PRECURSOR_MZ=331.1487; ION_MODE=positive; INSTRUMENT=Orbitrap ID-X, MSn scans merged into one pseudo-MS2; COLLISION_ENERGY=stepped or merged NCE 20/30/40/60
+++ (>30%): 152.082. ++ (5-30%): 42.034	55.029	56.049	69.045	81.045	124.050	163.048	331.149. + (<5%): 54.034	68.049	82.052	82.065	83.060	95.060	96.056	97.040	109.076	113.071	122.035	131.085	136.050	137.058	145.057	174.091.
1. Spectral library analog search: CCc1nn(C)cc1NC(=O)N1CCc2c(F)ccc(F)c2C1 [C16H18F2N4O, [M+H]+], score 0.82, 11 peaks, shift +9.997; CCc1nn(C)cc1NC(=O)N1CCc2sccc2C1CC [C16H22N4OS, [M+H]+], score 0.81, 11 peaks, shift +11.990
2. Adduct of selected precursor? [M+H]+
3. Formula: C13H17F3N6O
4. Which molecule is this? 3-(3-ethyl-1-methyl-1H-pyrazol-4-yl)-1-{[1-methyl-3-(trifluoromethyl)-1H-pyrazol-5-yl]methyl}urea
5. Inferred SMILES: CCc1nn(C)cc1NC(=O)NCc1cc(C(F)(F)F)nn1C
